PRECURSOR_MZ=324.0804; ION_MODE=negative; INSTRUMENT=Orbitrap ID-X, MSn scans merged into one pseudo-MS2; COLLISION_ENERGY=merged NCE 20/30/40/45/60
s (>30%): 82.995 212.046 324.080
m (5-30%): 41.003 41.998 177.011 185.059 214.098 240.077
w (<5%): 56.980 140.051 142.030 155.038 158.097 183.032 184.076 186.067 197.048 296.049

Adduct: [M-H]-. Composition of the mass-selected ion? C17H14N3O2S-. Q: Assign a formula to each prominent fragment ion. 212.046 C11H6N3O2-; 82.995 C4H3S-; 41.998 CNO-. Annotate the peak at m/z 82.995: C4H3S-. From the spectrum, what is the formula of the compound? C17H15N3O2S. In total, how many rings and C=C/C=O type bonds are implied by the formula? 12. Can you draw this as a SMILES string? c1(OCC)ccc(-c2cccc(NC(=O)c3cccs3)c2)nn1.
